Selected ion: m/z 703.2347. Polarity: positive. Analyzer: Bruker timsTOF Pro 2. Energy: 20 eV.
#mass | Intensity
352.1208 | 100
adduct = [2M+H]+
formula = C18H14FN5O2
